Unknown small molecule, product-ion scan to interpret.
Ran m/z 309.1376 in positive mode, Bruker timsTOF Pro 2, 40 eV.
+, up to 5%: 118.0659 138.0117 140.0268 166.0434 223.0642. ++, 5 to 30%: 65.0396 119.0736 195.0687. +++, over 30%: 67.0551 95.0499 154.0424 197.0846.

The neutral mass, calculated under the [M+H]+ assumption, is 309.1376 - 1.0073 = 308.1303 Da.
Mass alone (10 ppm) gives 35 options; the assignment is C16H21ClN2O2, error +3.8 ppm, RDBE 7.
Major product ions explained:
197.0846 C10H14ClN2+, loss of C6H8O2
195.0687 C10H12ClN2+, loss of C6H10O2
166.0434 C9H9ClN+, loss of C7H13NO2
154.0424 C8H9ClN+, loss of C8H13NO2
119.0736 C8H9N+, loss of C8H13ClNO2
118.0659 C8H8N+, loss of C8H14ClNO2
95.0499 C6H7O+, loss of C10H15ClN2O
67.0551 C5H7+, loss of C11H15ClN2O2
65.0396 C5H5+, loss of C11H17ClN2O2
Candidate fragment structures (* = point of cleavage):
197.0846 *N1CCN(c2ccccc2Cl)CC1
195.0687 *N1CCN(c2ccccc2Cl)CC1
95.0499 *C(=O)C1CC(*)(C)C1
67.0551 *C1CC(*)(C)C1
Solution: 3-[4-(2-chlorophenyl)piperazine-1-carbonyl]-1-methylcyclobutan-1-ol (C16H21ClN2O2), SMILES CC1(O)CC(C(=O)N2CCN(c3ccccc3Cl)CC2)C1.
